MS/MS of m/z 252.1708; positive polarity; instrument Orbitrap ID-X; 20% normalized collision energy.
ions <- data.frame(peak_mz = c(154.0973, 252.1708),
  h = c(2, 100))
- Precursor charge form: [M+H]+
- Anyone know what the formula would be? C13H21N3O2
- In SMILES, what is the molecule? COc1nc(C)cc(N(C)CC2(O)CCCC2)n1
